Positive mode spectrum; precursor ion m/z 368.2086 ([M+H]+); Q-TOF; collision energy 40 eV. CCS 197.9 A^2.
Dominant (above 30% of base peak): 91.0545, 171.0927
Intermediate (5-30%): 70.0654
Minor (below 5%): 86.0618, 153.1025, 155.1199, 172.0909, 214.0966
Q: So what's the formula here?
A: C20H25N5O2
Q: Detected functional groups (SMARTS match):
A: amide, urea, benzene ring, pyrrolidine, pyrazole
Q: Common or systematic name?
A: N1-[(1-benzyl-1H-pyrazol-4-yl)methyl]-N2-cyclopropylpyrrolidine-1,2-dicarboxamide
Q: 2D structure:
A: O=C(NC1CC1)C1CCCN1C(=O)NCc1cnn(Cc2ccccc2)c1
